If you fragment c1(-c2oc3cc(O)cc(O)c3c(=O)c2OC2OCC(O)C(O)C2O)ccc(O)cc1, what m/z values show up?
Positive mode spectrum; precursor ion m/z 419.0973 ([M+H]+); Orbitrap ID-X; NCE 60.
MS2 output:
45.034=116 <C2H5O+>,
57.033=28 <C3H5O+>,
61.028=49 <C2H5O2+>,
73.028=304 <C3H5O2+>,
111.008=33 <C5H3O3+>,
121.028=108,
137.023=36,
147.044=27,
153.018=160 <C7H5O4+>,
165.018=79 <C8H5O4+>,
183.029=43,
185.060=25,
213.055=66,
231.066=34,
241.049=38 <C14H9O4+>,
258.052=50 <C14H10O5+>,
287.055=999 <C15H11O6+>
